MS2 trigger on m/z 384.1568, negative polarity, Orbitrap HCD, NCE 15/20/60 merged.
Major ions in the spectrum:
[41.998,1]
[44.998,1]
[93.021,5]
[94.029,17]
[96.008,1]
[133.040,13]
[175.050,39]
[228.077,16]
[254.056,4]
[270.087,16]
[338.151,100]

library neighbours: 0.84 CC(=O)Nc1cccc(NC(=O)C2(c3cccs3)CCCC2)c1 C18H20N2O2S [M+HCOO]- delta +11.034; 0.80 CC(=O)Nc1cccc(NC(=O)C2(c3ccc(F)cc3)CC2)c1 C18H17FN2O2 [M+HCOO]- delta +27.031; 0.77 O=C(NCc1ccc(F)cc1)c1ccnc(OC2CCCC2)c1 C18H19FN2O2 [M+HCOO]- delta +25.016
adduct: [M+HCOO]-
formula: C19H21N3O3
precursor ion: C20H22N3O5-
fragments: 338.151 C19H20N3O3-; 270.087 C14H12N3O3-; 228.077 C12H10N3O2-; 94.029 C5H4NO-; 93.021 C5H3NO-
neutral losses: CH2O2 (formic acid from the adduct) to 338.151
smiles: CC(=O)Nc1cccc(NC(=O)c2ccnc(OC3CCCC3)c2)c1
